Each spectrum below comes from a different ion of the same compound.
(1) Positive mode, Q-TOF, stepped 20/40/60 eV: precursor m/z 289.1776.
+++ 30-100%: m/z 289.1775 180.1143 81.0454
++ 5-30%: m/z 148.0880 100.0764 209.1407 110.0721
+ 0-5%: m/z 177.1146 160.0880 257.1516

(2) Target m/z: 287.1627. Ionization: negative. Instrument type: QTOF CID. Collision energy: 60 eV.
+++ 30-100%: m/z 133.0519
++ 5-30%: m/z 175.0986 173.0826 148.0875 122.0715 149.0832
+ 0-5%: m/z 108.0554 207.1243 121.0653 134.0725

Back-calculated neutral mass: 288.1703 from 289.1776 as [M+H]+; 288.1700 from 287.1627 as [M-H]-.
FORMULA	C14H20N6O
FRAGMENTS	from the [M-H]- precursor, 175.0986 C9H11N4-, 173.0826 C9H9N4-, 148.0875 C8H10N3-, 133.0519 C6H5N4-, 122.0715 C6H8N3-
SMILES	COC1CC(c2nc(C3CC3)n[nH]2)N(Cc2ccn[nH]2)C1
